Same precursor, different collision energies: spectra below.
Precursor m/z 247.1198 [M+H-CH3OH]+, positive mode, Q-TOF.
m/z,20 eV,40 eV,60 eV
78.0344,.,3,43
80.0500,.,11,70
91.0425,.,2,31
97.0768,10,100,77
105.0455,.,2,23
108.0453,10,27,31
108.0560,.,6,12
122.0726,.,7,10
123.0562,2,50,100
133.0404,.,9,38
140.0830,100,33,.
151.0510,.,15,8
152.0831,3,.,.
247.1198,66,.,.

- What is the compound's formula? C13H18N4O3
- Inferred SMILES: CCOC(=O)C1CCN(C(=O)c2nccnc2N)CC1
- Which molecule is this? ethyl 1-(3-aminopyrazine-2-carbonyl)piperidine-4-carboxylate
